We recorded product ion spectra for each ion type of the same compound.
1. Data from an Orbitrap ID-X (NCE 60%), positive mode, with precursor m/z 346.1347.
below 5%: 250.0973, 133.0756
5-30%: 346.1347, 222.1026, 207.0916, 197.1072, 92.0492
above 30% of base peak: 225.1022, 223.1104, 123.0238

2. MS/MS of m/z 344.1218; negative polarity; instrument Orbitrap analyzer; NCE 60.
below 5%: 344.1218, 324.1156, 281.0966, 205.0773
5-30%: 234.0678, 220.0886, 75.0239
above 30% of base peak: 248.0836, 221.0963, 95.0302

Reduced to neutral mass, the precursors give 345.1274 from 346.1347 as [M+H]+; 345.1291 from 344.1218 as [M-H]-.
- Proposed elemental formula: C21H16FN3O
- Assign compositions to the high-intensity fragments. from the [M+H]+ precursor, 250.0973 C15H12N3O+; 222.1026 C14H12N3+; 207.0916 C14H11N2+; 123.0238 C7H4FO+; 92.0492 C6H6N+
- Structure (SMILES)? Cc1cc(-c2nc3ccccc3[nH]2)ccc1NC(=O)c1ccccc1F
